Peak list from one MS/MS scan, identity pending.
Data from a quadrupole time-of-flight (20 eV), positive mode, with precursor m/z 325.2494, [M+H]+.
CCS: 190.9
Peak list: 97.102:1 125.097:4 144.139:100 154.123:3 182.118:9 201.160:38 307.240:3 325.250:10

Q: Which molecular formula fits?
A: C18H32N2O3
Q: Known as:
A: 2-cyclohexyl-N-{2-[4-(3-hydroxypropyl)piperidin-1-yl]-2-oxoethyl}acetamide
Q: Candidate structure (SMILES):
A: O=C(CC1CCCCC1)NCC(=O)N1CCC(CCCO)CC1
